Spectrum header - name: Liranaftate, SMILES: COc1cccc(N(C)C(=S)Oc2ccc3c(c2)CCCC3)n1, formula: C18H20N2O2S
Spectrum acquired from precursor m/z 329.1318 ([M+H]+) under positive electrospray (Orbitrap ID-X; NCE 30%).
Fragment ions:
181.043 <1000> (C8H9N2OS+)
126.055 <684>
188.107 <513>
149.096 <431> (C10H13O+)
165.066 <365>
159.092 <324>
160.112 <292>
131.086 <71> (C10H11+)
